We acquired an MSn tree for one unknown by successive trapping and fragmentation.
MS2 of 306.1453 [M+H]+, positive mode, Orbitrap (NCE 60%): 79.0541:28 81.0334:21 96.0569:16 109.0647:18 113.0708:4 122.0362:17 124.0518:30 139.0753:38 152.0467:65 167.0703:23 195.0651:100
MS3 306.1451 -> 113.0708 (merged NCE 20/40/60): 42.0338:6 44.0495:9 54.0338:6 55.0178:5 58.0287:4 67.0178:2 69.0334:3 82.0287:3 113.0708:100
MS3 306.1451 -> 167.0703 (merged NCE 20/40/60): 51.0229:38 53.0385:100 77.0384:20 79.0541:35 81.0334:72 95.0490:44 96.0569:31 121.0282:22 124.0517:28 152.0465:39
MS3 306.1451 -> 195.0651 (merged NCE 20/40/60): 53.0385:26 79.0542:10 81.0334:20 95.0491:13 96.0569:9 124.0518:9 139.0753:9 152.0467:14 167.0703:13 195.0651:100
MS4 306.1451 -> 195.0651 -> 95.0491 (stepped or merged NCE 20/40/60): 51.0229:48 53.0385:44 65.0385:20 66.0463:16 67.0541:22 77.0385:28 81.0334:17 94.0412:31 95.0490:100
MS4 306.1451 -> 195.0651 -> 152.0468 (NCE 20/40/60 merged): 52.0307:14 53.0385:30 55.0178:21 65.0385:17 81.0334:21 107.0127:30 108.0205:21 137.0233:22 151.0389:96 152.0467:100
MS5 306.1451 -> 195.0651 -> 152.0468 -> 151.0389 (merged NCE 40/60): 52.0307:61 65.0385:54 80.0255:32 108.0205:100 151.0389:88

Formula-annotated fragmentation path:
C15H20N3O4+ -(C6H9N3O)-> C9H11O3+
C15H20N3O4+ -(C5H9N3)-> C10H11O4+ -(C2H3O)-> C8H8O3+ -(H)-> C8H7O3+
Question: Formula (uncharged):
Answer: C15H19N3O4
Question: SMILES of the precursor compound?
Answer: COc1cc(C(=O)Nc2cc(C)nn2C)cc(OC)c1OC
Question: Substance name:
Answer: N-(1,3-dimethyl-1H-pyrazol-5-yl)-3,4,5-trimethoxybenzamide
